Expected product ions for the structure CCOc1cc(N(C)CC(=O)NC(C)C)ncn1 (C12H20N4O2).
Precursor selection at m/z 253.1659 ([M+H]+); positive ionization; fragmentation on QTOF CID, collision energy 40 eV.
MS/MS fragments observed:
moz=68.013, h=0.040; moz=82.029, h=0.034; moz=95.025, h=0.236; moz=111.056, h=0.035; moz=124.051, h=0.110; moz=138.067, h=1.000; moz=166.061, h=0.022; moz=166.098, h=0.043
Collision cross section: 162.3
